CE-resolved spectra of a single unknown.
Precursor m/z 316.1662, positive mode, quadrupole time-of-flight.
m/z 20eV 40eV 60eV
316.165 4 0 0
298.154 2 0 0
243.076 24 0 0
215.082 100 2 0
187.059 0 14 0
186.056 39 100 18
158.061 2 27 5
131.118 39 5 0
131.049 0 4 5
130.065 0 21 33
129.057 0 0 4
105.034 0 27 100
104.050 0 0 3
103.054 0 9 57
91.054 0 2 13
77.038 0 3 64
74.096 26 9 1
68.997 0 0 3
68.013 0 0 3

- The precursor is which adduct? [M+H]+
- Major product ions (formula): 243.076 C13H11N2O3+, 215.082 C12H11N2O2+, 186.056 C11H8NO2+, 158.061 C10H8NO+, 131.118 C6H15N2O+, 130.065 C9H8N+, 77.038 C6H5+, 74.096 C4H12N+
- Formula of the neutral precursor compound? C17H21N3O3
- Chemical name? N-(2-methylpropyl)-2-[2-(5-phenyl-1,2-oxazol-3-yl)acetamido]acetamide
- Proposed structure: CC(C)CNC(=O)CNC(=O)Cc1cc(-c2ccccc2)on1
